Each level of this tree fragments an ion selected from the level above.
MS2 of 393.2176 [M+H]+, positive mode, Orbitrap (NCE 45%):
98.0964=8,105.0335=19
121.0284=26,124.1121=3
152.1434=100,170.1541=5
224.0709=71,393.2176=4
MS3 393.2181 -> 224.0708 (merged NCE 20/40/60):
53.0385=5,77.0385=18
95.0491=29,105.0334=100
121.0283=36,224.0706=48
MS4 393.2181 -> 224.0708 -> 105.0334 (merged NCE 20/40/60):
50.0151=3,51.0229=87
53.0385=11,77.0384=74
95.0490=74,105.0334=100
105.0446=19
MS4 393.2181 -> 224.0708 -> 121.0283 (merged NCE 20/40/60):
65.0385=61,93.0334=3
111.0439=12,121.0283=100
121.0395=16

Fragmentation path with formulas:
C24H29N2O3+ -(C10H19NO)-> C14H10NO2+ -(C7H5NO)-> C7H5O+
C24H29N2O3+ -(C10H19NO)-> C14H10NO2+ -(C7H5N)-> C7H5O2+
Q: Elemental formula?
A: C24H28N2O3
Q: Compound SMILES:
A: O=C(Nc1ccc(C(=O)OCC2CCCN3CCCCC23)cc1)c1ccccc1
